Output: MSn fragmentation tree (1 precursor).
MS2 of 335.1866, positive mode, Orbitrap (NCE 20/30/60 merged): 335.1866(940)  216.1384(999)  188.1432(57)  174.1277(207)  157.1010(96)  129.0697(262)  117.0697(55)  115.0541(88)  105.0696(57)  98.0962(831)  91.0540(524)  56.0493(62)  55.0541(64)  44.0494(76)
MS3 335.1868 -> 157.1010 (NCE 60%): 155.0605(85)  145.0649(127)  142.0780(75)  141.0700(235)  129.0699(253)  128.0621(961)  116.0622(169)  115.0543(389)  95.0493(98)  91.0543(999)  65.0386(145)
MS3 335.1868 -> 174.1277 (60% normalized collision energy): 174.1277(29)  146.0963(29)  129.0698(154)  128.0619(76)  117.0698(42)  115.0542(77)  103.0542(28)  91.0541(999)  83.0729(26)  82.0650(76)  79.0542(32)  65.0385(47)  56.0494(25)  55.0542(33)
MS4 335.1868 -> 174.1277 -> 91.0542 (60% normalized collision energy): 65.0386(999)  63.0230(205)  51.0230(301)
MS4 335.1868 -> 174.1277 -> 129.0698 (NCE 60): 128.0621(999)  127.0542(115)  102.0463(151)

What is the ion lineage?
C20H23N4O+ -(C8H10N4O)-> C12H13+
C20H23N4O+ -(C8H7N3O)-> C12H16N+ -(C5H9N)-> C7H7+
C20H23N4O+ -(C8H7N3O)-> C12H16N+ -(C2H7N)-> C10H9+
{"adduct": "[M+H]+", "formula": "C20H22N4O", "smiles": "O=C(Cn1nnc2ccccc21)N1CCCCCC1c1ccccc1"}
